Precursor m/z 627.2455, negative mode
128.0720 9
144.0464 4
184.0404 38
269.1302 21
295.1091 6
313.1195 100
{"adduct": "[2M-H]-", "formula": "C17H18N2O4", "groups": "carboxylic acid, amide, benzene ring, pyridine, piperidine", "smiles": "O=C(O)C1CCCCN1C(=O)Cn1ccc(=O)c2ccccc21", "instrument": "Bruker timsTOF Pro 2", "collision_energy": "stepped 20/40/60 eV", "ccs": "247.8"}
